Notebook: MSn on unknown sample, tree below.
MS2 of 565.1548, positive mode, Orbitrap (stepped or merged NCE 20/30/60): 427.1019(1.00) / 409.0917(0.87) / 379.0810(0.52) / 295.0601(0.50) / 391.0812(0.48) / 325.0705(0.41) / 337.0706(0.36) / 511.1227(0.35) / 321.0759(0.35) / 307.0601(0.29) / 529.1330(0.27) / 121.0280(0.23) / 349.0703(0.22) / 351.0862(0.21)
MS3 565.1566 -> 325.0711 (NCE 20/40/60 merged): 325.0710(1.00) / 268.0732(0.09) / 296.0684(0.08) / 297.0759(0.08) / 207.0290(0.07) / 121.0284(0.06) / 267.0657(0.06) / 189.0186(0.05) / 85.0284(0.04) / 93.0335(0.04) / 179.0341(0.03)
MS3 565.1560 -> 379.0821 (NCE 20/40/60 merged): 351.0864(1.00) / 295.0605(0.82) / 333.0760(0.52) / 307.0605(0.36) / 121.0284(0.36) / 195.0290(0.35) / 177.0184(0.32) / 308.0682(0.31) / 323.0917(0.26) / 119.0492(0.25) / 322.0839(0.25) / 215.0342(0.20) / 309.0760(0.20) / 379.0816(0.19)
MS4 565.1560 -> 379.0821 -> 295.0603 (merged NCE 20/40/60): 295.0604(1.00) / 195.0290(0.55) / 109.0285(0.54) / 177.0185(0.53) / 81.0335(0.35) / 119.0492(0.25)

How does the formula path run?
C26H29O14+ -(C8H16O8)-> C18H13O6+
C26H29O14+ -(C5H14O7)-> C21H15O7+ -(C4H4O2)-> C17H11O5+
- What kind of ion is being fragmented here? [M+H]+
- What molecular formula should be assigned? C26H28O14
- What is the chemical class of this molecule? Flavonoids / Flavonoid glycosides
- Structure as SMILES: OC1C(c2c(O)c(C3OCC(O)C(O)C3O)c(O)c3c(=O)cc(-c4ccc(O)cc4)oc23)OC(CO)C(O)C1O
- What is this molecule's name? Vicenin-1
